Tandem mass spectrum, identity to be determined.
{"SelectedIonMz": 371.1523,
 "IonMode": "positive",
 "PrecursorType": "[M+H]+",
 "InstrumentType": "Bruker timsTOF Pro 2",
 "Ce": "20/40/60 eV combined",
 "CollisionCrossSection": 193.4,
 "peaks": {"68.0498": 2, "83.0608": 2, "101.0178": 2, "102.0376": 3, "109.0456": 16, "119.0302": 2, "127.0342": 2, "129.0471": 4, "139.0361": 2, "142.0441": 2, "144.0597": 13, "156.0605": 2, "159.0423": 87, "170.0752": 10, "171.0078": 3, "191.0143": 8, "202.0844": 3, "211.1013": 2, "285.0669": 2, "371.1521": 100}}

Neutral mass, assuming [M+H]+: 371.1523 - 1.0073 = 370.1450 Da.
10 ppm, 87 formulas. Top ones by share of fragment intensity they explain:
C14H22F4N4OS -0.1 ppm, 99%
C12H19FN10OS +0.6 ppm, 99%
C17H21F3N4S +3.0 ppm, 100%
C10H24FN8O2PS -3.9 ppm, 99%
Most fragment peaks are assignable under C17H21F3N4S, so it is kept (+3.0 ppm, RDBE 8).
Assign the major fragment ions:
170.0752 C7H12N3S+, loss of C10H10F3N
159.0423 C8H6F3+, loss of C9H16N4S
144.0597 C5H10N3S+, loss of C12H12F3N
129.0471 C5H9N2S+, loss of C12H13F3N2
109.0456 C7H6F+, loss of C10H16F2N4S
Annotation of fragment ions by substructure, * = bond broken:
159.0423 *Cc1ccc(C(F)(F)F)cc1
144.0597 *N(*)c1nc(C(C)C)ns1
129.0471 *c1nc(C(C)C)ns1
The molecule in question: 1-[3-(propan-2-yl)-1,2,4-thiadiazol-5-yl]-4-{[4-(trifluoromethyl)phenyl]methyl}piperazine (C17H21F3N4S), SMILES CC(C)c1nsc(N2CCN(Cc3ccc(C(F)(F)F)cc3)CC2)n1.
Exact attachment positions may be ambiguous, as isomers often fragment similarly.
